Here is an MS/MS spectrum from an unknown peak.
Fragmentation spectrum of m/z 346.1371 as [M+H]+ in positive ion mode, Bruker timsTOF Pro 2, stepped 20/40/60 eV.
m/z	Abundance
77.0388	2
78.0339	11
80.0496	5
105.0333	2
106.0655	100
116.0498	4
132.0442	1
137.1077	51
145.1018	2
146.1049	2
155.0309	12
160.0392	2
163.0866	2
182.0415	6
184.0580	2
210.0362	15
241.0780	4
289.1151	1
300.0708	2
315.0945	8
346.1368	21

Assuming [M+H]+, what neutral mass results? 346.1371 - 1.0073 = 345.1298 Da.
66 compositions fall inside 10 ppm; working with C18H17F2N3O2 (+2.7 ppm; RDBE 11).
Product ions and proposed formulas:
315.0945 C17H13F2N2O2+, loss of methylamine (CH5N)
210.0362 C10H6F2NO2+, loss of C8H12N2
182.0415 C9H6F2NO+, loss of C9H12N2O
137.1077 C8H13N2+, loss of C10H5F2NO2
106.0655 C7H8N+, loss of C11H10F2N2O2
80.0496 C5H6N+, loss of C13H12F2N2O2
78.0339 C5H4N+, loss of C13H14F2N2O2
Portions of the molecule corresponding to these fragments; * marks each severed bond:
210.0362 *C(=O)c1cc2c(OC(F)F)cccc2[nH]1
182.0415 *c1cc2c(OC(F)F)cccc2[nH]1
137.1077 *N(C)C(C)c1ccccn1
106.0655 *C(C)c1ccccn1
Annotation: CC(c1ccccn1)N(C)C(=O)c1cc2c(OC(F)F)cccc2[nH]1, C18H17F2N3O2
